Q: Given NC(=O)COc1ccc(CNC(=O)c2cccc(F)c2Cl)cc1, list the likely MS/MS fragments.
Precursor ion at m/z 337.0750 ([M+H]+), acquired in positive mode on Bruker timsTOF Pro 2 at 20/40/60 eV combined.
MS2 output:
| m/z | rel. int. | ion |
|---|---|---|
| 77.039 | 3 | C6H5+ |
| 107.049 | 100 | C7H7O+ |
| 152.072 | 7 |  |
| 156.985 | 22 | C7H3ClFO+ |
| 164.071 | 98 | C9H10NO2+ |
Collision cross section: 177.4
